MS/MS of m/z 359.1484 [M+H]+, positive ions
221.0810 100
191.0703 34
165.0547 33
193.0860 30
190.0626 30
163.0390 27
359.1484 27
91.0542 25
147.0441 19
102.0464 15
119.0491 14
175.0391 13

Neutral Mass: 358.1416
Candidate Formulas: C20H22O6 (-1.4 ppm), C12H25F2N4O2PS (+2.0 ppm), C11H24F2N6OS2 (-2.7 ppm), C13H27FN2O4S2 (+4.2 ppm), C16H24ClFN4S (+4.7 ppm); 41 CHNOPSFCl formulas within 5 ppm
Formula: C20H22O6
Fragments: 221.0810 C12H13O4+, 193.0860 C11H13O3+, 191.0703 C11H11O3+, 190.0626 C11H10O3+, 165.0547 C9H9O3+
Diagnostic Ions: 163.0390 = caffeoyl acylium; 147.0441 = coumaroyl acylium; 91.0542 = benzyl/tropylium
Smiles: O(C)c1cc(C=CC(=O)c2ccc(OC)c(OC)c2)cc(OC)c1OC
Name: MD2-IN-1
Instrument: Orbitrap ID-X, MSn scans merged into one pseudo-MS2
Collision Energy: merged NCE 20/30/40/60
